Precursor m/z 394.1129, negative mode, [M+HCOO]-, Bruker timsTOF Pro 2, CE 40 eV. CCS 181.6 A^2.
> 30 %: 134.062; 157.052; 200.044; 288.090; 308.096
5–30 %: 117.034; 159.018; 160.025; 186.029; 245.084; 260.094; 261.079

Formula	C16H14F3N5O
Smiles	NC(=O)C(NCc1nnc2ccc(C(F)(F)F)cn12)c1ccccc1
